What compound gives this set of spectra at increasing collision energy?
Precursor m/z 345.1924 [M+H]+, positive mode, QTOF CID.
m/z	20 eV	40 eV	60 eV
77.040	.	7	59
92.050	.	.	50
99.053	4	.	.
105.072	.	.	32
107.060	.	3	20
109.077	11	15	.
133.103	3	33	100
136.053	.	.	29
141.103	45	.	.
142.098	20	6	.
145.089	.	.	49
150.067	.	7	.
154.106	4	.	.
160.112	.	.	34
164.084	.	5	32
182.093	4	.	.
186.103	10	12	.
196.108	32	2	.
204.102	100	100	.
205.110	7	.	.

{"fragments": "204.102 C12H14NO2+, 186.103 C11H12N3+, 160.112 C11H14N+, 145.089 C10H11N+, 142.098 C6H12N3O+, 136.053 C6H6N3O+, 92.050 C6H6N+, 77.040 C6H5+", "formula": "C18H24N4O3", "smiles": "CC(C)(C)C(=O)Nc1ccccc1C(=O)N(C)Cc1nc(CC)no1"}
